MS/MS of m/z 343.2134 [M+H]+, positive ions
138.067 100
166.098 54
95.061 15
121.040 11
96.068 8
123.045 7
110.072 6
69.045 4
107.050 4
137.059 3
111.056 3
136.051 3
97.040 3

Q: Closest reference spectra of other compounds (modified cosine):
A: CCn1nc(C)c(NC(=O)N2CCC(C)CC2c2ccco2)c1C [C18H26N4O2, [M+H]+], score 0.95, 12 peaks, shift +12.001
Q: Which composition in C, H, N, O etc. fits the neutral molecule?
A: C19H26N4O2
Q: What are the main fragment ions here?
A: 166.098 C8H12N3O+; 138.067 C6H8N3O+; 121.040 C6H5N2O+; 96.068 C5H8N2+; 95.061 C5H7N2+
Q: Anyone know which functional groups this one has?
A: urea, benzene ring, pyrazole
Q: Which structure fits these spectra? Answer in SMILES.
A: CCn1nc(C)c(NC(=O)N2Cc3ccccc3OC(C)(C)C2)c1C
Q: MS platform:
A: Bruker timsTOF Pro 2
Q: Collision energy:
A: 60 eV
Q: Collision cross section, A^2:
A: 185.0
